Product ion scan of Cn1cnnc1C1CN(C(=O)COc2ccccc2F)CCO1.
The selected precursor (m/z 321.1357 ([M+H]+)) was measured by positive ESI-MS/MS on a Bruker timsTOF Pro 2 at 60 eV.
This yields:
high (> 30 %) at m/z 77.040 84.057 [C3H6N3+] 95.031 [C6H4F+] 97.046 [C6H6F+] 108.056 110.072 112.051 137.083.
mid (5–30 %) at m/z 74.016 75.024 85.053 96.057 97.064 122.072 123.068 125.041 [C7H6FO+] 125.083 151.063 151.099.
CCS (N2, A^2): 167.2
